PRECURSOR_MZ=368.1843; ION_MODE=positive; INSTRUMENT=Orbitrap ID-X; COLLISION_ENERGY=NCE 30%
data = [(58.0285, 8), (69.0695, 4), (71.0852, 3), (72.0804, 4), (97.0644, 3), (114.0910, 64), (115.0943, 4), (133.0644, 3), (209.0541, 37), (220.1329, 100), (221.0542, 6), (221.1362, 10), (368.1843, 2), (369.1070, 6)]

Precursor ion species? [M]+. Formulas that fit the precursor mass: C20H24N4O3 (0.0 ppm), C16H28F3N2O2P (+2.2 ppm), C20H27ClF2N2 (+4.8 ppm); 31 CHNOPSFCl formulas within 5 ppm. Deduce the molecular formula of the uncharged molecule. C20H24N4O3. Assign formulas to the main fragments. 220.1329 C13H18NO2+; 114.0910 C6H12NO+; 72.0804 C4H10N+; 58.0285 C2H4NO+. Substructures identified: amide; aniline nitrogen; benzene ring; imidazole. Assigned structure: CC(C)(C)NC(=O)COc1ccc(CNc2ccc3[nH]c(=O)[nH]c3c2)cc1. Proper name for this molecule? N-(tert-butyl)-2-(4-{[(2-oxo-2,3-dihydro-1H-benzimidazol-5-yl)amino]methyl}phenoxy)acetamide.
